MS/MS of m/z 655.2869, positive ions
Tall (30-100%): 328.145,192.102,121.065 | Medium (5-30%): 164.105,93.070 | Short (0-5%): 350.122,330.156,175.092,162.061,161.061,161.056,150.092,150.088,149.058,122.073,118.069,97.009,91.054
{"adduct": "[2M+H]+", "formula": "C18H18FN3O2", "diagnostic_ions": "91.054 = benzyl/tropylium", "groups": "amide; aniline nitrogen; nitrile; benzene ring; aryl fluoride", "smiles": "CN(C)C(=O)COc1cccc(CNc2cccc(F)c2C#N)c1", "name": "2-(3-{[(2-cyano-3-fluorophenyl)amino]methyl}phenoxy)-N,N-dimethylacetamide", "instrument": "Bruker timsTOF Pro 2", "collision_energy": "stepped 20/40/60 eV"}
